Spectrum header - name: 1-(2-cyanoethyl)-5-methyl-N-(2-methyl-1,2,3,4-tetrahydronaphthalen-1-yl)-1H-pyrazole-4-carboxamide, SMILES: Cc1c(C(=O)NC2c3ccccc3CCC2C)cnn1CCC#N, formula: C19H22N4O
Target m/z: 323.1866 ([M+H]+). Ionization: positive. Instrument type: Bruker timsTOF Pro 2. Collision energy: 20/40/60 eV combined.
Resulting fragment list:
91.055 / 14 C7H7+
105.070 / 10 C8H9+
109.040 / 6 C5H5N2O+
115.055 / 6 C9H7+
116.062 / 4 C9H8+
117.070 / 22 C9H9+
126.067 / 10 C5H8N3O+
129.070 / 3 C10H9+
130.078 / 8 C10H10+
143.086 / 4 C11H11+
145.102 / 100 C11H13+
179.093 / 24 C8H11N4O+
